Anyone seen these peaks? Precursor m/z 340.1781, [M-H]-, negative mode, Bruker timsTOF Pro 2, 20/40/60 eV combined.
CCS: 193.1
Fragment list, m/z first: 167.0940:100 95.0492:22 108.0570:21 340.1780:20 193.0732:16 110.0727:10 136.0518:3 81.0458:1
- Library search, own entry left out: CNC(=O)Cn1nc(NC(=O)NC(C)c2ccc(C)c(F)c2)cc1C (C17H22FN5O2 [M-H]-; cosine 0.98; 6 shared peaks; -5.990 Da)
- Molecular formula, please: C18H23N5O2
- Major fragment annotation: 193.0732 C8H9N4O2-, 167.0940 C7H11N4O-, 110.0727 C5H8N3-, 108.0570 C5H6N3-
- Structure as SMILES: n1(CC(=O)NC)nc(NC(=O)NC2CCCc3ccccc32)cc1C
